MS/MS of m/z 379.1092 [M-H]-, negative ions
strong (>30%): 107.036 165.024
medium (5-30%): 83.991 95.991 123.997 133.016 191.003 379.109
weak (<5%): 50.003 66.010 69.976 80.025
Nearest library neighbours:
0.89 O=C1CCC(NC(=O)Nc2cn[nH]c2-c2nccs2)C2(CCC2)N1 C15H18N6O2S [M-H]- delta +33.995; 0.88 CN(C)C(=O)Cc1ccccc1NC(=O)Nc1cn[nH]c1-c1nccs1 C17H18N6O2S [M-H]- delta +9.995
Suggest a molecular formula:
C17H16N8OS
Give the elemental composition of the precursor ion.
C17H15N8OS-
Annotation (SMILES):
O=C(NCc1ccccc1Cn1cncn1)Nc1cn[nH]c1-c1nccs1
MS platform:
Orbitrap ID-X, MSn scans merged into one pseudo-MS2
Which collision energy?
NCE 20/30/40/60 merged
